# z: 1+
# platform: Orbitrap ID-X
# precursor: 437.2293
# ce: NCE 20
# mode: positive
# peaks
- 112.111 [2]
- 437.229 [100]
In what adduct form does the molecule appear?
[M+H]+
Formulas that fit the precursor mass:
C23H28N6O3 (-0.6 ppm), C19H32F3N4O2P (+1.2 ppm), C19H37Cl2F3N2O (-3.4 ppm), C11H31F2N10O4P (-3.5 ppm); 65 CHNOPSFCl formulas within 5 ppm
Formula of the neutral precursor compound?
C23H28N6O3
What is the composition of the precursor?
C23H29N6O3+
Which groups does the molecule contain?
tertiary amine; benzene ring; piperidine; imidazole; pyrimidine
Tentative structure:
Cc1cn2c3c(=O)n(C)c(=O)n(C)c3nc2n1-c1ccc(OCCN2CCCCC2)cc1
